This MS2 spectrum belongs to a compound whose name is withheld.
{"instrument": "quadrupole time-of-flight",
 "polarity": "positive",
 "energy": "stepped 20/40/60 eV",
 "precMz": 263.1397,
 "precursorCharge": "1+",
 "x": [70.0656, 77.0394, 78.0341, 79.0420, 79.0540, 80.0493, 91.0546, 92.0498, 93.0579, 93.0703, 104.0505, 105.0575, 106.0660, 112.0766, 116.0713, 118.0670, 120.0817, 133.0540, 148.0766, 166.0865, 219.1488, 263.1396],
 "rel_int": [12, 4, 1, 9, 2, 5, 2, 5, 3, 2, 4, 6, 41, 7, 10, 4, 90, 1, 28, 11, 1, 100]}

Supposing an [M+H]+ ion, M works out to 263.1397 - 1.0073 = 262.1324 Da.
13 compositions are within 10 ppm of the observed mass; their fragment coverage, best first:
C14H18N2O3 +2.6 ppm, 100%
C7H15FN8O2 +8.5 ppm, 98%
C8H19N6O2P +6.5 ppm, 96%
C12H15FN6 -6.9 ppm, 88%
Going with C14H18N2O3 here - most fragments fit it, +2.6 ppm off, RDBE 7.
Identify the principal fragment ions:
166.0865 C9H12NO2+, loss of C5H7NO
148.0766 C9H10NO+, loss of C5H9NO2
120.0817 C8H10N+, loss of C6H9NO3
116.0713 C5H10NO2+, loss of C9H9NO
106.0660 C7H8N+, loss of C7H11NO3
79.0420 C5H5N+, loss of C9H14NO3
70.0656 C4H8N+, loss of C10H11NO3; pyrrolinium (proline/pyrrolidine immonium)
Fragment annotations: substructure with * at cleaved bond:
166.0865 *C(=O)C1CCCN1C(=O)CC(*)C
148.0766 *C(=O)CC(C)c1ccncc1
120.0817 *CC(C)c1ccncc1
116.0713 *N1CCCC1C(=O)O
Verdict: C1CCC(C(=O)O)N1C(=O)CC(C)c1ccncc1 (formula C14H18N2O3).
